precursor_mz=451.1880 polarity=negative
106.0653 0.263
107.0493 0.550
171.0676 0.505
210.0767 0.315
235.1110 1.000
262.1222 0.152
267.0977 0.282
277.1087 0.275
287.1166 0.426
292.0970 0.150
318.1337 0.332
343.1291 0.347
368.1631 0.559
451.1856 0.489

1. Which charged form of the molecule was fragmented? [M-H]-
2. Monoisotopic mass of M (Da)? 452.1961
3. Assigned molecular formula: C26H24N6O2
4. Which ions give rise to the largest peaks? 368.1631 C25H22NO2-, 235.1110 C17H15O-, 107.0493 C7H7O-
5. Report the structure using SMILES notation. c1ccc(NC(=O)C2=C(C)Nc3nnnn3C2c2ccccc2OCc2ccccc2)c(C)c1
6. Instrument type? Orbitrap ID-X
7. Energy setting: 20% (normalized)
